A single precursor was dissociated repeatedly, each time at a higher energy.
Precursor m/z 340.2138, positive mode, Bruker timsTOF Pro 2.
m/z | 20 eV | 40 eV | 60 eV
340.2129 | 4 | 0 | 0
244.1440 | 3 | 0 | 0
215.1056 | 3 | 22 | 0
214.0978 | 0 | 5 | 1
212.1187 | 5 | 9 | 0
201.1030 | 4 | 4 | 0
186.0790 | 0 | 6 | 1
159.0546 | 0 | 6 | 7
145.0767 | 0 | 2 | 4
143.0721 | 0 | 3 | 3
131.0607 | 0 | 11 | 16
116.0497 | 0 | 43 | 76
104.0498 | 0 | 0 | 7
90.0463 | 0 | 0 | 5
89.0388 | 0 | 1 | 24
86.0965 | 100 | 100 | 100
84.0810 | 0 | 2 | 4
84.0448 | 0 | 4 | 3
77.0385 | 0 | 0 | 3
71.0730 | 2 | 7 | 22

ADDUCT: [M+H]+
FORMULA: C19H25N5O
SMILES: CCC(c1nc(-c2cccc(Cn3nc(C)cc3C)c2)no1)N(C)C
